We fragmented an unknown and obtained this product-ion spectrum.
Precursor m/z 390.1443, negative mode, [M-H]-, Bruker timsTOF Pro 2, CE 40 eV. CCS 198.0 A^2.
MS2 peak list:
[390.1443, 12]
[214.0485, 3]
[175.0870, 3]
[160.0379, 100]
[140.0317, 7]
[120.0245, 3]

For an [M-H]- ion, the uncharged species has mass 390.1443 + 1.0073 = 391.1516 Da.
Taking C20H20F3N3O2 from the 111 candidates at 10 ppm (+2.1 ppm error, RDBE 11).
Candidate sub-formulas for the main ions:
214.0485 C10H7F3NO-, loss of C10H12N2O
160.0379 C7H5F3N-, loss of C13H14N2O2
140.0317 C7H4F2N-, loss of C13H15FN2O2
120.0245 C7H3FN-, loss of C13H16F2N2O2
Assign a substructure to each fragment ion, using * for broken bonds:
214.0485 *C(C)C(=O)Nc1ccccc1C(F)(F)F
160.0379 *Nc1ccccc1C(F)(F)F
Spectrum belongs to 2-{[4-(2-oxopyrrolidin-1-yl)phenyl]amino}-N-[2-(trifluoromethyl)phenyl]propanamide (C20H20F3N3O2); structure given as CC(Nc1ccc(N2CCCC2=O)cc1)C(=O)Nc1ccccc1C(F)(F)F.
